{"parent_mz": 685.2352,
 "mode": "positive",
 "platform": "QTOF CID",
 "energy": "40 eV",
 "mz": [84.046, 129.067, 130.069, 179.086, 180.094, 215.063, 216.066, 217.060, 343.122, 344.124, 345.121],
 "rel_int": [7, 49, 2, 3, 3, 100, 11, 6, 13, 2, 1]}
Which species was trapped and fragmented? [2M+H]+. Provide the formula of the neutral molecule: C19H19ClN2O2. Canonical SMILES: O=C1CCC(C(=O)NC(Cc2ccccc2Cl)c2ccccc2)N1.
